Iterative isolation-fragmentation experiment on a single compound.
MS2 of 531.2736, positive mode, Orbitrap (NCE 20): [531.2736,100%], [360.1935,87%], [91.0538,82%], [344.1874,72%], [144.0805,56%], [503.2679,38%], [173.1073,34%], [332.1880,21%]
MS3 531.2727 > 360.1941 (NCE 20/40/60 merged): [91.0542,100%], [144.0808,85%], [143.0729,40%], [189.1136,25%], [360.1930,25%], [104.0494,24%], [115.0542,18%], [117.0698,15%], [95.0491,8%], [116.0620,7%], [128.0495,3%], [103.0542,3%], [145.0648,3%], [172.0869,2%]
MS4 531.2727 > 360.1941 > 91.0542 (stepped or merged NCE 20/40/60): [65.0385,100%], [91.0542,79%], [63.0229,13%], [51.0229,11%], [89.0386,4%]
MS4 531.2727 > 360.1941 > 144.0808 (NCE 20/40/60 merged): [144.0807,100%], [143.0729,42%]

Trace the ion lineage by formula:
C30H31N10+ -(C10H9N3)-> C20H22N7+ -(C13H15N7)-> C7H7+
Adduct: [M+H]+
Formula: C30H30N10
Smiles: c1cccc(Cn2cc(CN(Cc3cn(Cc4ccccc4)nn3)Cc3cn(Cc4ccccc4)nn3)nn2)c1
